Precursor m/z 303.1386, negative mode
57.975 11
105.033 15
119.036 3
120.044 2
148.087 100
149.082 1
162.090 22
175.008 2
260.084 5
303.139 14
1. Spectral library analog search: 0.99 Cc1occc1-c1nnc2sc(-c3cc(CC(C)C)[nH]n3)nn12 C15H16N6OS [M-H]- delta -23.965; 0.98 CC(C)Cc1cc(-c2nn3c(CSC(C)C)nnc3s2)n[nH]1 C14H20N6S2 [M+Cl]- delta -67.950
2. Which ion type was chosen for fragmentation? [M-H]-
3. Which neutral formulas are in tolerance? C13H24N2O4S (+0.7 ppm), C21H20O2 (-1.5 ppm), C14H20N6S (-3.7 ppm); 14 CHNOPSFCl formulas within 5 ppm
4. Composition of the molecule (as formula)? C14H20N6S
5. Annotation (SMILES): CC(C)Cc1cc(-c2nn3c(CC(C)C)nnc3s2)n[nH]1
6. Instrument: Orbitrap ID-X
7. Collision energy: 45% (normalized)
